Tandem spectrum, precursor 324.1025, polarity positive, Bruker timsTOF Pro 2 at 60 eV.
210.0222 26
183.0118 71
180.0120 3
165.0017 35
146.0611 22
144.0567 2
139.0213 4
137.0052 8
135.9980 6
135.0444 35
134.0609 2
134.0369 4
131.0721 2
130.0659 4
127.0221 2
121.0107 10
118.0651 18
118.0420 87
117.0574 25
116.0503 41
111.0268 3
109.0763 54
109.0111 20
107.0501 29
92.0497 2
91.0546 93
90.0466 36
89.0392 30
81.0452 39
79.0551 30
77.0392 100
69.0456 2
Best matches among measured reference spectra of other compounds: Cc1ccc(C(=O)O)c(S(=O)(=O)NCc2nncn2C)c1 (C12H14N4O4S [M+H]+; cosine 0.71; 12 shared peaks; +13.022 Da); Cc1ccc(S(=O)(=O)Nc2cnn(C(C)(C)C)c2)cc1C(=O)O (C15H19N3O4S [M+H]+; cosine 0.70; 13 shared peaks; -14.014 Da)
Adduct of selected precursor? [M+H]+
Possible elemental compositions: C10H16F2N5O3P (-2.0 ppm), C14H17N3O4S (+3.9 ppm), C20H12F3N (+9.4 ppm); 65 CHNOPSFCl formulas within 10 ppm
Molecular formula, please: C14H17N3O4S
Determine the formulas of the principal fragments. 183.0118 C8H7O3S+; 109.0763 C6H9N2+; 91.0546 C7H7+; 81.0452 C4H5N2+; 77.0392 C6H5+
Substructure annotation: carboxylic acid, sulfonamide, benzene ring, pyrazole
Elucidated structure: Cc1cccc(S(=O)(=O)NCCCn2cccn2)c1C(=O)O
